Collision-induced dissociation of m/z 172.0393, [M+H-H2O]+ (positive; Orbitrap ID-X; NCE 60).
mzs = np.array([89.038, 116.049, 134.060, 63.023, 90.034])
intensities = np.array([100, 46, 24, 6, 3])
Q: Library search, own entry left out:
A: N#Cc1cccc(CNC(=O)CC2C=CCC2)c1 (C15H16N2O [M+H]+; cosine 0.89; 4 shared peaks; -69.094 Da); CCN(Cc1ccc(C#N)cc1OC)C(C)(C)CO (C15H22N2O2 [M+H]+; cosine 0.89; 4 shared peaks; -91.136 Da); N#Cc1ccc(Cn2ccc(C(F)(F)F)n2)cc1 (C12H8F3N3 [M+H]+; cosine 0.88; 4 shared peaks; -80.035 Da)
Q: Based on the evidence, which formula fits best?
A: C10H7NO3
Q: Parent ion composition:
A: C10H6NO2+
Q: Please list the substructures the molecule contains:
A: carboxylic acid; phenol; benzene ring; pyridine
Q: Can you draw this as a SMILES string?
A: O=C(O)c1ccc2cccnc2c1O
Q: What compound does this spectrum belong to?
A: 8-hydroxyquinoline-7-carboxylic acid
